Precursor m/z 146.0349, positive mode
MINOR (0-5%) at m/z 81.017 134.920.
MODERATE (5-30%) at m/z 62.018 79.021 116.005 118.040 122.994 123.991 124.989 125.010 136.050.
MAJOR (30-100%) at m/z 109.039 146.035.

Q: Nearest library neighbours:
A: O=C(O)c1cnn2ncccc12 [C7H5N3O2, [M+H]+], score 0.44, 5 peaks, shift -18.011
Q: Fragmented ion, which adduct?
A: [M+H-H2O]+
Q: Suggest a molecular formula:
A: C7H5N3O2
Q: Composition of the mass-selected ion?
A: C7H4N3O+
Q: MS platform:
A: Orbitrap ID-X
Q: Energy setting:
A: NCE 20
